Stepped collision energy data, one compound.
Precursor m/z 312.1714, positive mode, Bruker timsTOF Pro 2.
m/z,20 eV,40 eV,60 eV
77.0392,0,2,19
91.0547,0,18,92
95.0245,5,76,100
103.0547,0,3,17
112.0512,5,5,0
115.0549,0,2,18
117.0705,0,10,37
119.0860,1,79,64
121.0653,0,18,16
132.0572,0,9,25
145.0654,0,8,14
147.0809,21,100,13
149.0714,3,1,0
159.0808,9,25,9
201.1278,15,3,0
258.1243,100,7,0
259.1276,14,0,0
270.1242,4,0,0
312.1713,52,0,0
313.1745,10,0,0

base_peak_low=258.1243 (C14H16N3O2+); base_peak_high=95.0245 (C4H3N2O+)
Adduct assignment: [M+H]+. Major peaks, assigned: 258.1243 C14H16N3O2+; 159.0808 C11H11O+; 147.0809 C10H11O+; 145.0654 C10H9O+; 132.0572 C7H6N3+; 121.0653 C8H9O+; 119.0860 C9H11+; 117.0705 C9H9+. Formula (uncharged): C18H21N3O2. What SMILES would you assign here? c12cccc(C)c1OCC(NC(=O)c1ccnn1C1CCC1)C2. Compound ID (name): 1-cyclobutyl-N-(8-methyl-3,4-dihydro-2H-1-benzopyran-3-yl)-1H-pyrazole-5-carboxamide.
